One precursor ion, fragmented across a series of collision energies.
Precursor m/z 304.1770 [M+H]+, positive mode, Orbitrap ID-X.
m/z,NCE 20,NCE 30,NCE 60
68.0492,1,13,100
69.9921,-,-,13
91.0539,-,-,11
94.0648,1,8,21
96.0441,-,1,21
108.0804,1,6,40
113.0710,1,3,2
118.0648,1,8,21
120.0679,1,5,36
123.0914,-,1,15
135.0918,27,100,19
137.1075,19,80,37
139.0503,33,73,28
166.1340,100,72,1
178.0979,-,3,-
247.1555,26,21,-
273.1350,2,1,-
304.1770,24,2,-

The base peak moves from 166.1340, C9H16N3+, at the lowest energy to 68.0492, C4H6N+, at the highest.
formula	C15H21N5O2
smiles	Cc1nc(NC(=O)N(C)Cc2cnc(C(C)C)nc2)oc1C
